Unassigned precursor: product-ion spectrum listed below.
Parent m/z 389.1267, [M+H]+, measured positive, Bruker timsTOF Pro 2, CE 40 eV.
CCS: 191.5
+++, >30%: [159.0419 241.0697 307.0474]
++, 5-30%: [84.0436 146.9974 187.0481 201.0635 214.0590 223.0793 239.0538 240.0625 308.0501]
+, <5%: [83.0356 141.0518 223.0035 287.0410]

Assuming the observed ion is [M+H]+, M is 389.1267 - 1.0073 = 388.1194 Da.
Q: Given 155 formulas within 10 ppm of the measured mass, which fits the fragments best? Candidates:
C19H21FN4S2 +0.7 ppm, 95%
C14H13F5N8 +2.8 ppm, 96%
C16H19F3N4O2S +3.5 ppm, 97%
Second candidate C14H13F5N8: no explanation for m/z 223.0035. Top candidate C16H19F3N4O2S: C8H6F3O2S+.
C16H19F3N4O2S is favoured by the fragmentation data (+3.5 ppm; RDBE 8).
Fragment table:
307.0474 C10H10F3N4O2S+, loss of C6H10
223.0035 C8H6F3O2S+, loss of C8H14N4
159.0419 C8H6F3+, loss of C8H14N4O2S
146.9974 C2H3N4O2S+, loss of C14H17F3
83.0356 C2H3N4+, loss of C14H17F3O2S
Annotated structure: N-(1-cyclohexyl-1H-1,2,4-triazol-3-yl)-2-methyl-4-(trifluoromethyl)benzene-1-sulfonamide (C16H19F3N4O2S), Cc1cc(C(F)(F)F)ccc1S(=O)(=O)Nc1ncn(C2CCCCC2)n1
